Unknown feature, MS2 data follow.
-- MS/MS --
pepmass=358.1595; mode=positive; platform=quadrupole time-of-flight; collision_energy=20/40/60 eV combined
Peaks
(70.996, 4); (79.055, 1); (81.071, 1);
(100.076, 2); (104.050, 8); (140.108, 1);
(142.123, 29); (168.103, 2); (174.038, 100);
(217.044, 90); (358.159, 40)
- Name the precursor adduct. [M+H]+
- Give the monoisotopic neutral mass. 357.1511
- Give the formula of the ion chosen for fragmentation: C19H24N3O2S+
- Assign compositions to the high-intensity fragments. 217.044 C11H9N2OS+, 174.038 C10H8NS+, 142.123 C8H16NO+, 104.050 C7H6N+
- Fragment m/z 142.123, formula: C8H16NO+
- Product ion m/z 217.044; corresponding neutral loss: C8H15NO
- Any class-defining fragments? 100.076 = methylene-morpholinium
- Which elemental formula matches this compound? C19H23N3O2S
- Index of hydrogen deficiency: 10
- Substructure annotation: urea, benzene ring, morpholine, thiazole
- Translate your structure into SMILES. CC1(C2CC2)CN(C(=O)NCc2csc(-c3ccccc3)n2)CCO1
- Compound: 2-cyclopropyl-2-methyl-N-[(2-phenyl-1,3-thiazol-4-yl)methyl]morpholine-4-carboxamide
